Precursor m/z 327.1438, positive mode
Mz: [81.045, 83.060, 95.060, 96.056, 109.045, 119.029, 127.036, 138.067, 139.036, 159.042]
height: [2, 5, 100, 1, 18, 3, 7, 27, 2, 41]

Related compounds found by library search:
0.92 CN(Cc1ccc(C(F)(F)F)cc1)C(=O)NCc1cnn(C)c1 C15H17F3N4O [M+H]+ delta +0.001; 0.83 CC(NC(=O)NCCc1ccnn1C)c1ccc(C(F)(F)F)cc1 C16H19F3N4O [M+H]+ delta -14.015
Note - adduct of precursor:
[M+H]+
Molecule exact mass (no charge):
326.1354
Molecular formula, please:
C15H17F3N4O
Deduce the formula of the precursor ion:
C15H18F3N4O+
Neutral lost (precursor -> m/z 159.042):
C7H12N4O
Translate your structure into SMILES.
CN(Cc1ccc(C(F)(F)F)cc1)C(=O)NCc1ccnn1C
Name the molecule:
1-methyl-3-[(1-methyl-1H-pyrazol-5-yl)methyl]-1-{[4-(trifluoromethyl)phenyl]methyl}urea
Instrument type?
Bruker timsTOF Pro 2
Collision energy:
60 eV
CCS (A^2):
172.8
